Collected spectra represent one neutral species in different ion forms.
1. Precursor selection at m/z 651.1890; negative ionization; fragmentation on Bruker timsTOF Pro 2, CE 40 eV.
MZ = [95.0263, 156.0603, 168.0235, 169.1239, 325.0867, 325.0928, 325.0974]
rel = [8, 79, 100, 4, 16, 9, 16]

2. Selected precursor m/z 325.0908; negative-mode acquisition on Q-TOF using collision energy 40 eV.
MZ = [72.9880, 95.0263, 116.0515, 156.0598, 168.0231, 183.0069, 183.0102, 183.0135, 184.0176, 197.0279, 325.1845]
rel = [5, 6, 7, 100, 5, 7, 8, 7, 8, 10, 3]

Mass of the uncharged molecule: 326.0981 from 651.1890 as [2M-H]-; 326.0981 from 325.0908 as [M-H]-.
1. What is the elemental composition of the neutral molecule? C12H18N6OS2
2. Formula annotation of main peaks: from the [M-H]- precursor, 168.0231 C6H6N3OS-, 156.0598 C6H10N3S-
3. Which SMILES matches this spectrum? n1nc(C(C)(C)C)sc1NC(=O)NCc1csc(NC)n1
